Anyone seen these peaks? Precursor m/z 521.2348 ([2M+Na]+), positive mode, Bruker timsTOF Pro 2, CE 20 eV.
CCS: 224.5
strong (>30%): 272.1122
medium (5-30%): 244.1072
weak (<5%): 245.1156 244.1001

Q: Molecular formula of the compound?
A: C11H15N5O2
Q: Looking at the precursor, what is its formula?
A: C22H30N10NaO4+
